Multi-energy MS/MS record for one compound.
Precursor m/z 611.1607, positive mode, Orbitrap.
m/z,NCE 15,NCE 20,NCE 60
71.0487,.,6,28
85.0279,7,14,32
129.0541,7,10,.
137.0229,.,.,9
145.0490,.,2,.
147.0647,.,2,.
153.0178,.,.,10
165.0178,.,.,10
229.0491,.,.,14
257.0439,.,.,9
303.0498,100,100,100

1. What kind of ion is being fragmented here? [M+H]+
2. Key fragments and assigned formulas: 303.0498 C15H11O7+, 165.0178 C8H5O4+, 153.0178 C7H5O4+, 85.0279 C4H5O2+, 71.0487 C4H7O+
3. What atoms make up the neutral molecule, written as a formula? C27H30O16
4. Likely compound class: Phenylpropanoids and polyketides > Flavonoids > Flavonoid glycosides
5. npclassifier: Shikimates and Phenylpropanoids > Flavonoids
6. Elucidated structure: CC1OC(OCC2OC(Oc3c(-c4ccc(O)c(O)c4)oc4cc(O)cc(O)c4c3=O)C(O)C(O)C2O)C(O)C(O)C1O
7. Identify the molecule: RUTIN
8. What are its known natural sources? Hypericum perforatum, Styphnolobium japonicum, Vitis vinifera and others
